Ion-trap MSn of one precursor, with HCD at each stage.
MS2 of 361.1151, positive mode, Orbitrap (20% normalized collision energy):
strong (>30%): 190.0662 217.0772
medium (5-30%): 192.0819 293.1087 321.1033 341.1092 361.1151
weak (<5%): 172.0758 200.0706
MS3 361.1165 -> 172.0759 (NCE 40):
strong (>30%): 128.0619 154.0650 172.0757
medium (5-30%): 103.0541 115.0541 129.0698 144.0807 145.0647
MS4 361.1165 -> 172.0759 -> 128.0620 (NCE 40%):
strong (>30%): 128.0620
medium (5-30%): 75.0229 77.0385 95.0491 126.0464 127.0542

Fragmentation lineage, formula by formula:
C19H16F3N2O2+ -(C8H6F3NO)-> C11H10NO+ -(CH2NO)-> C10H8+
What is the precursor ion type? [M+H]+
Elemental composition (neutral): C19H15F3N2O2
Give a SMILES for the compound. O=C(NCCc1coc(-c2ccc(F)cc2)n1)C(F)(F)c1ccccc1
